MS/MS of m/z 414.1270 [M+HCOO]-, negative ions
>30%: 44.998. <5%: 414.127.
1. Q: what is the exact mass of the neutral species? 369.1300
2. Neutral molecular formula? C17H18F3N3O3
3. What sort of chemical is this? Imidazolidines
4. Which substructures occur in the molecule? imide, alcohol, nitrile, urea, benzene ring, trifluoromethyl
5. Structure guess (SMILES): CC1(C)C(=O)N(c2ccc(C#N)c(C(F)(F)F)c2)C(=O)N1CCCCO
6. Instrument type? Orbitrap ID-X
7. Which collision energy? NCE 15
